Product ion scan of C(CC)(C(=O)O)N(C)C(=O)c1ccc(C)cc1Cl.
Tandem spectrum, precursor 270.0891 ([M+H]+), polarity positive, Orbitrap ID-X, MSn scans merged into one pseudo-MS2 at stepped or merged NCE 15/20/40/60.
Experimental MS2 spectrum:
mass/charge | int | assignment
63.0228 | 8 | 
65.0385 | 3 | 
72.0807 | 7 | C4H10N+
72.9839 | 4 | 
74.9995 | 2 | 
89.0385 | 38 | C7H5+
90.0463 | 16 | C7H6+
98.9995 | 22 | 
125.0151 | 56 | C7H6Cl+
153.0101 | 100 | C8H6ClO+
224.0840 | 4 | C12H15ClNO+
270.0895 | 3 | C13H17ClNO3+
